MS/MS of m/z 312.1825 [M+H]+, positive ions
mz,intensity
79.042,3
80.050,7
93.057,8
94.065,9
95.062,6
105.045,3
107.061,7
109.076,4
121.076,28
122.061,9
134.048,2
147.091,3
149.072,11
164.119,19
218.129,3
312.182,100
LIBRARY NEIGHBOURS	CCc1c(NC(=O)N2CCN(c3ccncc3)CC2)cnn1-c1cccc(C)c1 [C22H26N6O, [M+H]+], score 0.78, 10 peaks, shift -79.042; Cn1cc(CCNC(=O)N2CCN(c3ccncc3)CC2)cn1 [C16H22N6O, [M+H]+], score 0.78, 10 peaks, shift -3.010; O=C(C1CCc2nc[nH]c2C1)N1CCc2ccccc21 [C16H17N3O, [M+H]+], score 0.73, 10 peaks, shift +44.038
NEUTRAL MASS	311.1746
CANDIDATE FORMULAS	C17H21N5O (+2.0 ppm), C9H25N7O3S (+4.1 ppm), C14H25N5OS (-8.9 ppm); 21 CHNOPSFCl formulas within 10 ppm
FORMULA	C17H21N5O
FRAGMENTS	164.119 C9H14N3+; 149.072 C8H9N2O+; 122.061 C7H8NO+; 121.076 C7H9N2+; 107.061 C6H7N2+; 94.065 C6H8N+; 93.057 C6H7N+; 80.050 C5H6N+
GROUPS	amide, pyridine, piperazine, pyrazole
SMILES	Cn1cc(C2CC2C(=O)N2CCN(c3ccncc3)CC2)cn1
INSTRUMENT	Bruker timsTOF Pro 2
COLLISION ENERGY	stepped 20/40/60 eV
CCS	180.8
